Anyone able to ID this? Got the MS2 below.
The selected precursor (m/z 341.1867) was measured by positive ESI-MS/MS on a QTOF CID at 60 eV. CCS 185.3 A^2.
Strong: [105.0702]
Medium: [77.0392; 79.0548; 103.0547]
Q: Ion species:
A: [M+H]+
Q: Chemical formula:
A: C20H24N2O3
Q: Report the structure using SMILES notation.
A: COC1CCN(C(=O)c2cccn(Cc3cccc(C)c3)c2=O)CC1
